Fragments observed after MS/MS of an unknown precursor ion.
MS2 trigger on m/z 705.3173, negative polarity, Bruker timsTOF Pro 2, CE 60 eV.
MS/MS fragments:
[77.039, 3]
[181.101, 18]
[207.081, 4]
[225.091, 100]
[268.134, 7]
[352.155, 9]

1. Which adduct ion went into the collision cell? [2M-H]-
2. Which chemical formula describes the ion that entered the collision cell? C42H45N2O8-
3. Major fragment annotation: 352.155 C21H22NO4-; 268.134 C17H18NO2-; 207.081 C15H11O-; 181.101 C14H13-; 77.039 C6H5-
4. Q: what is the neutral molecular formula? C21H23NO4
5. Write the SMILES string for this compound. C(=O)(c1ccccc1CCc1ccccc1)N1CCOC(CC(=O)O)C1
